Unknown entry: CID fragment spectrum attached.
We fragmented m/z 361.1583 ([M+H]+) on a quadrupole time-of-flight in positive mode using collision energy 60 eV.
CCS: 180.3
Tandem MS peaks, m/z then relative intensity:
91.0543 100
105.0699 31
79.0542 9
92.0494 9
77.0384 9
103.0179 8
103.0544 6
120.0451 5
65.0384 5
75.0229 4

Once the [M+H]+ adduct is accounted for, M = 361.1583 - 1.0073 = 360.1510 Da.
Accurate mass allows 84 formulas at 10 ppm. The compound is C19H24N2O3S (+0.7 ppm, 9 rings plus double bonds).
Fragments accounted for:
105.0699 C8H9+, loss of C11H16N2O3S
92.0494 C6H6N+, loss of C13H19NO3S
91.0543 C7H7+, loss of C12H18N2O3S; benzyl/tropylium
79.0542 C6H7+, loss of C13H18N2O3S
77.0384 C6H5+, loss of C13H20N2O3S; phenyl
Substructures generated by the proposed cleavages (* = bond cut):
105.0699 *C(*)Cc1ccccc1
91.0543 *Cc1ccccc1
79.0542 *c1ccccc1
77.0384 *c1ccccc1
Formula C19H24N2O3S - structure CC(C)C(CNS(=O)(=O)c1cccc(C(N)=O)c1)Cc1ccccc1.
Closely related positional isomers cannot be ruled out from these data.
